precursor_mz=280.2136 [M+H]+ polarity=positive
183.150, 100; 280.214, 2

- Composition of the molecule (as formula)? C14H25N5O
- Annotate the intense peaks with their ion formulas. 183.150 C10H19N2O+
- What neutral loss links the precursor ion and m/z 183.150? C4H7N3
- Compound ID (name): N-[2-(3-ethyl-4H-1,2,4-triazol-4-yl)ethyl]-4-methylazepane-1-carboxamide
- Structural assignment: c1nnc(CC)n1CCNC(=O)N1CCCC(C)CC1
- Which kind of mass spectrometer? Bruker timsTOF Pro 2
- Which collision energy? 20 eV
- Collision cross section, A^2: 166.2
